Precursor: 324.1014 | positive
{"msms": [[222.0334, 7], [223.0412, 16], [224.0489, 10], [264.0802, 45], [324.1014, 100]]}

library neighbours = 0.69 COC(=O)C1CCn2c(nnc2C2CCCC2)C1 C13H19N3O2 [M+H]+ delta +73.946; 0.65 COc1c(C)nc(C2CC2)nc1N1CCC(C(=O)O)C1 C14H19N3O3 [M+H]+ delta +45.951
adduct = [M+H]+
neutral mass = 323.0940
candidate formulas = C14H17N3O4S (+0.5 ppm), C9H20F2NO7P (-1.3 ppm), C17H16F3NS (-4.4 ppm); 35 CHNOPSFCl formulas within 5 ppm
formula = C14H17N3O4S
smiles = CCC(Sc1ccnc2c1c(=O)n(C)c(=O)n2C)C(=O)OC
instrument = Orbitrap ID-X
collision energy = 20% (normalized)
